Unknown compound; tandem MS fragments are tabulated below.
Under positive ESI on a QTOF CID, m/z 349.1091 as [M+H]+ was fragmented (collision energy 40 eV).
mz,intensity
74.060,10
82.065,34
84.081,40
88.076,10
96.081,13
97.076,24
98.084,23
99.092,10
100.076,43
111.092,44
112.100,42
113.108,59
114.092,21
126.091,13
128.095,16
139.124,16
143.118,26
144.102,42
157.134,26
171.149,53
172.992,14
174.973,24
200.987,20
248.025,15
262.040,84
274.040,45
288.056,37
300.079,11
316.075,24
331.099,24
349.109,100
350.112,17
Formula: C15H22Cl2N2O3
Name: 1-(2,4-dichlorophenoxy)-3-[3-(hydroxymethyl)-4-methylpiperazin-1-yl]propan-2-ol
Smiles: CN1CCN(CC(O)COc2ccc(Cl)cc2Cl)CC1CO
